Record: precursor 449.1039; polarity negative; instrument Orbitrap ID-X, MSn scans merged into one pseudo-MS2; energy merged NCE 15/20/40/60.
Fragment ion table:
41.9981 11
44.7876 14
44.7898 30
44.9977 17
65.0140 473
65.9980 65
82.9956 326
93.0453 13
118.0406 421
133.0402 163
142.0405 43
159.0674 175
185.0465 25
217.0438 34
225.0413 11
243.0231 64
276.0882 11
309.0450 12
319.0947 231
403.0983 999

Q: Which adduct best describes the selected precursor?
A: [M+HCOO]-
Q: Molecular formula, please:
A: C20H16N6O2S
Q: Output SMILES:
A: Nc1c(C(=O)Nc2cccc(NC(=O)c3cccs3)c2)cnn1-c1ccccn1
